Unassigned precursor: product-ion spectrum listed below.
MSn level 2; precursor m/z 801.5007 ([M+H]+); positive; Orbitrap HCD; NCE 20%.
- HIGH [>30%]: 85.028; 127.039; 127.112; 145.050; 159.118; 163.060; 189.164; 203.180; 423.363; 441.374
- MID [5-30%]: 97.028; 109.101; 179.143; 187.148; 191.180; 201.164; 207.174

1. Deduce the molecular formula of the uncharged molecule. C42H72O14
2. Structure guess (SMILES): C1(COC2OC(CO)C(O)C(O)C2O)OC(OC2CCC3C(=CCC4C3(C)C(O)CC3(C)C(C(C)CCC(O)C(C)(C)O)CCC43C)C2(C)C)C(O)C(O)C1O
3. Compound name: Mogroside II-A2
